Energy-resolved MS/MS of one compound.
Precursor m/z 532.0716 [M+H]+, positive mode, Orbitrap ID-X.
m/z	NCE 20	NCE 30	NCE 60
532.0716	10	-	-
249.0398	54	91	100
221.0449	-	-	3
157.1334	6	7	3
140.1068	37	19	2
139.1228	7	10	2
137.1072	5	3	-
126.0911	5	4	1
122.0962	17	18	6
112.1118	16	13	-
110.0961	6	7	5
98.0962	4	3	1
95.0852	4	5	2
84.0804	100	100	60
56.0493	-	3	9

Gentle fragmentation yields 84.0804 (C5H10N+) as the main ion, while stronger fragmentation makes 249.0398 (C13H6F3NO+) the main ion.
Formula	C21H21F3IN3O2
Smiles	O=C(c1ccc(F)c(F)c1Nc1ccc(I)cc1F)N1CC(O)(C2CCCCN2)C1
Name	Cobimetinib
